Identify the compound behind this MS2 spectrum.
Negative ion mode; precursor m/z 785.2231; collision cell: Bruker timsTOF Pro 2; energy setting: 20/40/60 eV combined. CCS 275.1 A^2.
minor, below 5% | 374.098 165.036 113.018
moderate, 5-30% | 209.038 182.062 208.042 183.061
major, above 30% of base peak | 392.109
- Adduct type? [2M-H]-
- Write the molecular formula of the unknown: C18H20FN3O4S
- Top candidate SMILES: CC(C)C(=O)Nc1nc(CC(=O)NC(Cc2ccc(F)cc2)C(=O)O)cs1
- Name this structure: 3-(4-fluorophenyl)-2-{2-[2-(2-methylpropanamido)-1,3-thiazol-4-yl]acetamido}propanoic acid
